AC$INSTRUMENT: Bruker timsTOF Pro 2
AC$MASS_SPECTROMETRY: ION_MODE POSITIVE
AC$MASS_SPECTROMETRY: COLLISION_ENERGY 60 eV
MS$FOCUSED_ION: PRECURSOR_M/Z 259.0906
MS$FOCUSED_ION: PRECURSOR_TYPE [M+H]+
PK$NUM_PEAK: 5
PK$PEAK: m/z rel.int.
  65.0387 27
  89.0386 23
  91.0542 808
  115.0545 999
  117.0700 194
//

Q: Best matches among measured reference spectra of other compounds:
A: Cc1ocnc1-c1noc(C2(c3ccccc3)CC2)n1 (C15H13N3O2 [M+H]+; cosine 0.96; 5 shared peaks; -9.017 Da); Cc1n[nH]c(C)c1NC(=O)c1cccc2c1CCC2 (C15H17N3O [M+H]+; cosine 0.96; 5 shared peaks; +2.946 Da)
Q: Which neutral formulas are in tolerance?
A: C10H17ClF2O3 (-0.4 ppm), C14H14N2OS (+2.5 ppm), C13H16ClFO2 (+4.0 ppm), C11H12F2N2O3 (+6.7 ppm), C15H15O2P (+9.1 ppm); 27 CHNOPSFCl formulas within 10 ppm
Q: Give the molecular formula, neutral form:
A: C14H14N2OS
Q: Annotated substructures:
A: amide; benzene ring; thiazole
Q: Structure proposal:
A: Cc1csc(NC(=O)C2(c3ccccc3)CC2)n1
Q: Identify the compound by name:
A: N-(4-methyl-1,3-thiazol-2-yl)-1-phenylcyclopropane-1-carboxamide
